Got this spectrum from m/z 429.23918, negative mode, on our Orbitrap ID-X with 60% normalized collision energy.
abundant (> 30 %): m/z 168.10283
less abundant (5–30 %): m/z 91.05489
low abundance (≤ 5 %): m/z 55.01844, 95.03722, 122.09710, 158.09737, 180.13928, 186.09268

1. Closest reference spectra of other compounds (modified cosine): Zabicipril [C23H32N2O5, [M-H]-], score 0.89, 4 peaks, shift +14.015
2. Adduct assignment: [M-H]-
3. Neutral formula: C24H34N2O5
4. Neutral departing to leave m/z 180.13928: C13H15NO4
5. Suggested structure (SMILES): N1(C(=O)C(C)NC(CCc2ccccc2)C(=O)OCC)C(C(=O)O)CC2CCCCC21
6. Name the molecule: trandolapril
